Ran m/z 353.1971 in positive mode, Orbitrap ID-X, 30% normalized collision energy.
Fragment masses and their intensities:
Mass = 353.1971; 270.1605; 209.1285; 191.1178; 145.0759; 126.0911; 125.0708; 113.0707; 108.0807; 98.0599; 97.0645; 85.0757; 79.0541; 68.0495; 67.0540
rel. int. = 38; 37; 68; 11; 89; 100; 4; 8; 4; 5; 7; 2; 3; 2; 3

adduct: [M+H]+
formula: C20H24N4O2
smiles: Cc1cc(CNC2CC(Cn3ccnc3-c3ccccc3)CC2O)no1
